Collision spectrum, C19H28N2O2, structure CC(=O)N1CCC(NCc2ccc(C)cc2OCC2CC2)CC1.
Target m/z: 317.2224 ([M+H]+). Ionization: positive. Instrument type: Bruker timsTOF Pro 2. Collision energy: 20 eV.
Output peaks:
105.0702 = 4 (C8H9+)
121.0651 = 21 (C8H9O+)
133.0651 = 17 (C9H9O+)
147.0806 = 30 (C10H11O+)
160.0886 = 2 (C11H12O+)
175.1120 = 100 (C12H15O+)
CCS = 181.2
